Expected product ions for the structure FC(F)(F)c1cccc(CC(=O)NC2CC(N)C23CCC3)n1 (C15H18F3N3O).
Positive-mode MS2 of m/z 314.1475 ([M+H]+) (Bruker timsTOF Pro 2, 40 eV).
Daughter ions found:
S, 30-100%: [110.0973, 160.0378, 188.0326]
M, 5-30%: [77.0391, 82.0659, 91.0549, 93.0704, 178.0485]
W, 0-5%: [133.0267, 140.0314, 168.0266]
